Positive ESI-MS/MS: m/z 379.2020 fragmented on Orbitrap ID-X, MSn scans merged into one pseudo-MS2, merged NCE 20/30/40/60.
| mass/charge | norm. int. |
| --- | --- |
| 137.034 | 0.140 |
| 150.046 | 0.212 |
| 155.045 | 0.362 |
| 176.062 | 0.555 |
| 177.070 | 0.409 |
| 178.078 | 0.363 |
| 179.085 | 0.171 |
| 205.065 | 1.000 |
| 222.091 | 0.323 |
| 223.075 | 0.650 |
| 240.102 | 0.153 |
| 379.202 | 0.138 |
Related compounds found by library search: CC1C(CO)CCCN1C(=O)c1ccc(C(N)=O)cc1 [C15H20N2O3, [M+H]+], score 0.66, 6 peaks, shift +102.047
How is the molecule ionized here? [M+H]+
Anyone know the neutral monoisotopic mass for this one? 378.1943
What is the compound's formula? C23H26N2O3
Output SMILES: CC1=C(C(=O)OC2CCCCCC2)C(c2cccc3ccccc23)NC(=O)N1
